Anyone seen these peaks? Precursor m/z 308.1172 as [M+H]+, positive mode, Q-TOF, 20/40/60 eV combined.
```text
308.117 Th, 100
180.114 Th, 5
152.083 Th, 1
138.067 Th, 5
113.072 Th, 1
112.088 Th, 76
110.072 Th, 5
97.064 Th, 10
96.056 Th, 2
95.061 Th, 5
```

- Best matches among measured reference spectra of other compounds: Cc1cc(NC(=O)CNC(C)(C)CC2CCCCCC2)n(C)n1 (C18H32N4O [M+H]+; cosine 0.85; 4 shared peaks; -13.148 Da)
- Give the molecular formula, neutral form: C15H18ClN3O2
- Enter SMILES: Cc1cc(NC(=O)CCCOc2ccccc2Cl)n(C)n1
- Name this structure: 4-(2-chlorophenoxy)-N-(1,3-dimethyl-1H-pyrazol-5-yl)butanamide
